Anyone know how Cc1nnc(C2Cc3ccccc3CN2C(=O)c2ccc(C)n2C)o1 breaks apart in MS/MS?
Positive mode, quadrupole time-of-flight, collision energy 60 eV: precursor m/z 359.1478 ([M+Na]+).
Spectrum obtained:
122.0596 100
77.0399 95
94.0666 31
129.0317 14
281.0654 14
298.1432 10
164.0116 4
CCS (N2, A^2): 189.9
